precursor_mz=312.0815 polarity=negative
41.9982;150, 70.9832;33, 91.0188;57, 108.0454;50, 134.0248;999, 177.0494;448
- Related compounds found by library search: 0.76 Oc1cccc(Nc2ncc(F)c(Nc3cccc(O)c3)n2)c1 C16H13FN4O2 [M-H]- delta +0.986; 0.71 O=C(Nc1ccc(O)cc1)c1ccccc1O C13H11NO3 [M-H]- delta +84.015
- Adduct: [M-H]-
- Formula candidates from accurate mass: C16H12F5N (-0.7 ppm), C16H15N3O2S (+0.9 ppm), C11H10F3N7O (-3.6 ppm), C15H20ClNO2S (-5.0 ppm); 26 CHNOPSFCl formulas within 5 ppm
- Determine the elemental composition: C16H15N3O2S
- MS2 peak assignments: 177.0494 C9H9N2S-; 134.0248 C7H4NO2-; 108.0454 C6H6NO-; 91.0188 C6H3O-; 41.9982 CNO-
- Notable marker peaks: 41.9982 = cyanate
- Annotation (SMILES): Cc1cc(C)c2c(N)c(C(=O)Nc3cccc(O)c3)sc2n1
- Instrument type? Orbitrap ID-X
- Collision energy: 60% (normalized)
